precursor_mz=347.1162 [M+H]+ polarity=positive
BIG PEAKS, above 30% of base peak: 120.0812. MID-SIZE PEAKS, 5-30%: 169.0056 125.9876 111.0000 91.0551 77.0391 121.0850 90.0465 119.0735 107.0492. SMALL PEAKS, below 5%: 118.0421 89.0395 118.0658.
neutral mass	346.1084
candidate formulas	C14H20FN2O5P (-1.3 ppm), C18H19ClN2O3 (+1.5 ppm), C11H21F2N2O6P (-4.6 ppm), C13H16F6N2O2 (-7.7 ppm); 89 CHNOPSFCl formulas within 10 ppm
formula	C18H19ClN2O3
diagnostic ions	91.0551 = benzyl/tropylium; 77.0391 = phenyl
smiles	c1cc(C(=O)NC)ccc1CN(C)C(=O)c1ccc(Cl)cc1OC
instrument	Bruker timsTOF Pro 2
collision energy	60 eV
ccs	185.1
